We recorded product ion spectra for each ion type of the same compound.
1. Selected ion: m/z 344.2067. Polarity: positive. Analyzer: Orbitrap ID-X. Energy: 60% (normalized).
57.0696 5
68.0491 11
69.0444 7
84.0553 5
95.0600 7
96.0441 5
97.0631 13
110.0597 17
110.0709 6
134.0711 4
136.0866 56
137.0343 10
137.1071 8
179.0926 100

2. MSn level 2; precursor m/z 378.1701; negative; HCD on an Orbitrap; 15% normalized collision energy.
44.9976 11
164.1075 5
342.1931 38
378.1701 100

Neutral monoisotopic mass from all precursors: 343.1994 from 344.2067 as [M+H]+; 343.2007 from 378.1701 as [M+Cl]-.
Q: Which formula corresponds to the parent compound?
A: C18H25N5O2
Q: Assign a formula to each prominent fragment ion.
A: from the [M+H]+ precursor, 179.0926 C8H11N4O+, 136.0866 C7H10N3+, 110.0597 C6H8NO+, 97.0631 C4H7N3+, 68.0491 C4H6N+
Q: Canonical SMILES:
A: Cc1nc2n(n1)CC(NC(=O)Nc1cccc(OCC(C)C)c1)CC2
